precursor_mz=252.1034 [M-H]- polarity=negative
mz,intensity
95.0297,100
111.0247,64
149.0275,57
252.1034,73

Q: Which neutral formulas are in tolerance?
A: C9H15N7S (-1.1 ppm), C13H16FNO3 (-2.9 ppm), C6H13F2N7O2 (+3.2 ppm); 10 CHNOPSFCl formulas within 5 ppm
Q: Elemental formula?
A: C13H16FNO3
Q: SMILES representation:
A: CCC(C)N(CC(=O)O)C(=O)c1ccc(F)cc1
Q: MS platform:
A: Orbitrap ID-X
Q: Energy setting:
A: NCE 45
